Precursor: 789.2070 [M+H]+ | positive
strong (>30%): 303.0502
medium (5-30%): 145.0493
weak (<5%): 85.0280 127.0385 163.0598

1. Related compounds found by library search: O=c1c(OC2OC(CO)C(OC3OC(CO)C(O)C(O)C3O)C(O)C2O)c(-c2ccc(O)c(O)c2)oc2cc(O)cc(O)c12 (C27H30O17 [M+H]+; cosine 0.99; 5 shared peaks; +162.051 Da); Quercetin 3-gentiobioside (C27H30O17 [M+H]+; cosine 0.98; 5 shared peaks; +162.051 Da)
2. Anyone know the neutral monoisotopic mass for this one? 788.2011
3. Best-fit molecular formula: C33H40O22
4. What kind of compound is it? Phenylpropanoids and polyketides > Flavonoids > Flavonoid glycosides
5. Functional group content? phenol, alcohol, glycoside, benzene ring
6. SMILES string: O=c1c(OC2OC(CO)C(O)C(O)C2OC2OC(CO)C(O)C(O)C2OC2OC(CO)C(O)C(O)C2O)c(-c2ccc(O)c(O)c2)oc2cc(O)cc(O)c12
7. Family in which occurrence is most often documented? Fabaceae
8. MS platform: Orbitrap ID-X
9. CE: 20% (normalized)
